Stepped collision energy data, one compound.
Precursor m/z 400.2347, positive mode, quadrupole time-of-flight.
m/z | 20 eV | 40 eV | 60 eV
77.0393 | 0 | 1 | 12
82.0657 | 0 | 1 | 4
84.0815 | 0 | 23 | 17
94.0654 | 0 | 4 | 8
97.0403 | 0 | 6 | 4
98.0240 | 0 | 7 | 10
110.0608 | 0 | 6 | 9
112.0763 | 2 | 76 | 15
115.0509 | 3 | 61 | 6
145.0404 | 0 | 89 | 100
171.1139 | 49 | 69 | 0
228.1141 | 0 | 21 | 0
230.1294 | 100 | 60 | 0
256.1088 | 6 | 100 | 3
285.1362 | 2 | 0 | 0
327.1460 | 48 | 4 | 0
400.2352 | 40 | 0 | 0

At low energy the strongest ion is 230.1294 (C13H16N3O+), but at high energy 145.0404 (C8H5N2O+) outgrows it.
{"adduct": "[M+H]+", "formula": "C21H29N5O3", "smiles": "C(C)C(C)NC(=O)CCNC(=O)N1CCC(c2nc(-c3ccccc3)no2)CC1"}
